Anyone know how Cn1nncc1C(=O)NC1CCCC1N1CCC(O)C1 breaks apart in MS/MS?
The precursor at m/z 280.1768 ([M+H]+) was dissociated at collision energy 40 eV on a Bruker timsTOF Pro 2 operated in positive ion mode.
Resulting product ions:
67.054 ... 27 "C5H7+"
70.066 ... 16 "C4H8N+"
82.029 ... 100 "C4H4NO+"
84.081 ... 56 "C5H10N+"
96.081 ... 29 "C6H10N+"
97.040 ... 15
99.055 ... 24
126.092 ... 25 "C7H12NO+"
127.062 ... 18 "C4H7N4O+"
136.113 ... 20 "C9H14N+"
154.123 ... 75 "C9H16NO+"
193.108 ... 16 "C9H13N4O+"
Collision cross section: 167.9
